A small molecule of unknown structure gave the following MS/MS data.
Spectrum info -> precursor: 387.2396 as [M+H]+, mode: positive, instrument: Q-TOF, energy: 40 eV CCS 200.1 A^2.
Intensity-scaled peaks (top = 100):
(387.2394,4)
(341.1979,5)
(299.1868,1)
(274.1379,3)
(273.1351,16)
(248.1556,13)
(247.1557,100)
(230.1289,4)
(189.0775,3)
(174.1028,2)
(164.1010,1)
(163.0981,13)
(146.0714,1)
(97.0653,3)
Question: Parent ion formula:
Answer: C21H31N4O3+
Question: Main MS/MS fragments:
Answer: 341.1979 C19H25N4O2+, 273.1351 C14H17N4O2+, 247.1557 C13H19N4O+, 230.1289 C13H16N3O+, 189.0775 C9H9N4O+, 163.0981 C8H11N4+
Question: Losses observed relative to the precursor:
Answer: C2H6O (ethanol) to 341.1979
Question: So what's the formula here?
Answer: C21H30N4O3
Question: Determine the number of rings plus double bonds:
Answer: 9
Question: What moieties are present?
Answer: amide, pyrimidine
Question: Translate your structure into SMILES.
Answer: C(C(=O)Nc1ncnc2c1c(C)c(C)n2CC1CCCO1)C1CC(OCC)C1
